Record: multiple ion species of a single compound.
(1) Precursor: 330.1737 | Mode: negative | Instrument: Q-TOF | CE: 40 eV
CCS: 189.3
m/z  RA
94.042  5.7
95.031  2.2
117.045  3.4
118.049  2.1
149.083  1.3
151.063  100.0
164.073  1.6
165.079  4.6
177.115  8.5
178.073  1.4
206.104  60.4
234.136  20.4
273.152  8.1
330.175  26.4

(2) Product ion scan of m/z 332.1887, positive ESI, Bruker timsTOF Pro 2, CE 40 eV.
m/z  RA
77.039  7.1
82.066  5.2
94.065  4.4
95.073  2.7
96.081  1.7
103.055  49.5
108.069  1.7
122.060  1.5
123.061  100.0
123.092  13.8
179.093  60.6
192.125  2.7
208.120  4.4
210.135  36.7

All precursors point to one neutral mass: 331.1810 from 330.1737 as [M-H]-, 331.1814 from 332.1887 as [M+H]+.
formula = C17H22FN5O
fragments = from the [M-H]- precursor, 273.152 C15H18FN4-; 234.136 C11H16N5O-; 206.104 C9H12N5O-; 177.115 C9H13N4-; 151.063 C6H7N4O-
smiles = CNC(=O)c1nc(C2CCN(C(C)c3ccccc3F)CC2)n[nH]1
name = 3-{1-[1-(2-fluorophenyl)ethyl]piperidin-4-yl}-N-methyl-1H-1,2,4-triazole-5-carboxamide
